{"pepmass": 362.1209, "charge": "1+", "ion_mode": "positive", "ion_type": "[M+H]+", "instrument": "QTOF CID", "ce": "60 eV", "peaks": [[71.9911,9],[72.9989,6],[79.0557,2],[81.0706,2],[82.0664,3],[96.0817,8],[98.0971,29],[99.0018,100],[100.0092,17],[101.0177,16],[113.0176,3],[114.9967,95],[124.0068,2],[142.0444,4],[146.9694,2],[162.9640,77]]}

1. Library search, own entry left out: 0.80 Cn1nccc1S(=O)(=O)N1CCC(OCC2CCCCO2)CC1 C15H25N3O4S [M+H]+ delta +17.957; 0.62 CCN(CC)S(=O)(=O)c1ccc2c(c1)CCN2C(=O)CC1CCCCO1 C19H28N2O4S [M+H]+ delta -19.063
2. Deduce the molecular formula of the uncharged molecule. C14H23N3O4S2
3. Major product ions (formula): 162.9640 C3H3N2O2S2+; 101.0177 C3H5N2S+; 100.0092 C3H4N2S+; 99.0018 C3H3N2S+; 98.0971 C6H12N+
4. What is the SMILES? C1CCN(S(=O)(=O)c2cnc(NC(C)=O)s2)CCC1OCCC
5. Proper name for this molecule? N-{5-[(4-propoxyazepan-1-yl)sulfonyl]-1,3-thiazol-2-yl}acetamide
